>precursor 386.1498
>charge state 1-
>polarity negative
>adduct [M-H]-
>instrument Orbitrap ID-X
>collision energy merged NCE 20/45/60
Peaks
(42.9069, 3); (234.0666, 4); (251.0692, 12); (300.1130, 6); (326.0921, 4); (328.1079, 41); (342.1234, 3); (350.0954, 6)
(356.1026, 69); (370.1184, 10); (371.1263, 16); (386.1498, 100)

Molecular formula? C23H21N3O3. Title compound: APS-2-79. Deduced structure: COc1cc2ncnc(Nc3ccc(Oc4ccccc4)cc3C)c2cc1OC.
